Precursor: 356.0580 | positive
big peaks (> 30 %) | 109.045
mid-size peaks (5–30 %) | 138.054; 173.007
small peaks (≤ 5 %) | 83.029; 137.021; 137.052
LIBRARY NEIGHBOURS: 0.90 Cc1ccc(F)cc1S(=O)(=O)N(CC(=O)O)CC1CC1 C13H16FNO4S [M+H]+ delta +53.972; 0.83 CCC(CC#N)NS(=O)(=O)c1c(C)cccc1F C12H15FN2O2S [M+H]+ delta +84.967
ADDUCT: [M+H]+
FORMULA: C13H13F4NO4S
PRECURSOR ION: C13H14F4NO4S+
GROUPS: carboxylic acid; sulfonamide; benzene ring; pyrrolidine; trifluoromethyl; aryl fluoride
SMILES: Cc1cc(F)cc(S(=O)(=O)N2CC(C(=O)O)C(C(F)(F)F)C2)c1
INSTRUMENT: Bruker timsTOF Pro 2
COLLISION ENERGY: 40 eV
CCS: 167.1
